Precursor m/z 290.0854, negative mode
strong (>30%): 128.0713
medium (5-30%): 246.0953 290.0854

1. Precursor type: [M-H]-
2. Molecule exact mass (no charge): 291.0929
3. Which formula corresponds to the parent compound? C15H17NO3S
4. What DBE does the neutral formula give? 8
5. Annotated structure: O=C(O)C1CCCCN1C(=O)C1CSc2ccccc21
6. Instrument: Bruker timsTOF Pro 2
7. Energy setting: 20 eV
8. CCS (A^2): 238.2
